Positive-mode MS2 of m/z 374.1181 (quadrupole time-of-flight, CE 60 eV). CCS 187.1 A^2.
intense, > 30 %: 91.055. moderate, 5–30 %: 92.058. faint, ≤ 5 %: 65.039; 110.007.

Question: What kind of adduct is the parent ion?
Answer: [M+H]+
Question: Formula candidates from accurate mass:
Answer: C12H18F3N3O7 (+3.1 ppm), C18H19N3O4S (+3.2 ppm), C23H19NO2S (-7.6 ppm), C11H24N3O7PS (+9.6 ppm); 112 CHNOPSFCl formulas within 10 ppm
Question: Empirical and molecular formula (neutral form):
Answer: C18H19N3O4S
Question: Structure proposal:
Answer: COCCN(Cc1ccccc1)C(=O)Cn1nc(-c2cccs2)oc1=O
